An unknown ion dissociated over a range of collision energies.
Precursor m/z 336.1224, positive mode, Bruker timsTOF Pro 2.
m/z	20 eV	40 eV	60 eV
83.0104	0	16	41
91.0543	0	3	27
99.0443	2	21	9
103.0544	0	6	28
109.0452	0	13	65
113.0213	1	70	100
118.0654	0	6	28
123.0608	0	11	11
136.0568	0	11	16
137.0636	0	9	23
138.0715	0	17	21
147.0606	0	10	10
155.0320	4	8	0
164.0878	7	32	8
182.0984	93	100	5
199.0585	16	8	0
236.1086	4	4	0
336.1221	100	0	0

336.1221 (C15H18F4NO3+) is most intense at low collision energy but is overtaken by 113.0213 (C3H4F3O+) at high collision energy.
1. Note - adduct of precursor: [M+H]+
2. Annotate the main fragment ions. 199.0585 C7H10F3O3+; 182.0984 C7H14F2NO2+; 164.0878 C7H12F2NO+; 147.0606 C10H8F+; 138.0715 C8H9FN+; 137.0636 C8H8FN+; 136.0568 C5H8F2NO+; 123.0608 C8H8F+
3. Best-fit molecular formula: C15H17F4NO3
4. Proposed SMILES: O=C(CCOCC(F)(F)F)N1CCOC(c2ccccc2F)C1
5. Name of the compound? 1-[2-(2-fluorophenyl)morpholin-4-yl]-3-(2,2,2-trifluoroethoxy)propan-1-one
